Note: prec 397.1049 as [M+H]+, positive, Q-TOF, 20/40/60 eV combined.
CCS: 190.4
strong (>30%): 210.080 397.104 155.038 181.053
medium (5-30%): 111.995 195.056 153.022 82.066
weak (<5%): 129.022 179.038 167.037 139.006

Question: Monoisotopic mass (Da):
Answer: 396.0965
Question: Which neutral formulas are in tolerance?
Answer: C17H23ClF2O4S (+0.7 ppm), C18H16ClF3N4O (+2.9 ppm), C14H22Cl2F4N2O2 (-4.6 ppm), C13H17ClN10OS (-5.0 ppm), C10H22FN2O11P (+7.8 ppm); 204 CHNOPSFCl formulas within 10 ppm
Question: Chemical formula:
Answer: C18H16ClF3N4O
Question: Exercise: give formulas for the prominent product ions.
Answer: 129.022 C5H6ClN2+; 111.995 C5H3ClN+; 82.066 C5H8N+
Question: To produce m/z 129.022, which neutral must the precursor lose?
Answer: C13H11F3N2O
Question: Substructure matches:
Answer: tertiary amine; benzene ring; pyridine; piperazine; trifluoromethyl; aryl chloride
Question: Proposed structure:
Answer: FC(F)(F)c1ccc2oc(CN3CCN(c4ccc(Cl)cn4)CC3)nc2c1
